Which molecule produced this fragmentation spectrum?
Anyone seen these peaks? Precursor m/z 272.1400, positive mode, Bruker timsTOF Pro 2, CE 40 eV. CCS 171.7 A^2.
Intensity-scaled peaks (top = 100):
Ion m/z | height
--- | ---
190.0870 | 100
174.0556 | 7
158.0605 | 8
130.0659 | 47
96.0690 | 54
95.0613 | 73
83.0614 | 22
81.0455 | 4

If [M+H]+ is correct, the neutral compound is 272.1400 - 1.0073 = 271.1327 Da.
How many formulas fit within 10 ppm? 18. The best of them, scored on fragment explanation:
C8H17N9S -0.1 ppm, 0%
C7H19ClFN7O +1.3 ppm, 5%
C15H17N3O2 +2.4 ppm, 51%
C7H21N5O4S +4.8 ppm, 2%
C8H14FN9O +8.1 ppm, 2%
The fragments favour C15H17N3O2 (+2.4 ppm; RDBE 9).
Can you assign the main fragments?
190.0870 C11H12NO2+, loss of C4H6N2
174.0556 C10H8NO2+, loss of C5H10N2
158.0605 C10H8NO+, loss of C5H10N2O
130.0659 C9H8N+, loss of C6H10N2O2
96.0690 C5H8N2+, loss of C10H10NO2
95.0613 C5H7N2+, loss of C10H11NO2
83.0614 C4H7N2+, loss of C11H11NO2
These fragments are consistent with methyl 1-[(1-methyl-1H-imidazol-5-yl)methyl]-2,3-dihydro-1H-indole-5-carboxylate, C15H17N3O2 (COC(=O)c1ccc2c(c1)CCN2Cc1cncn1C).
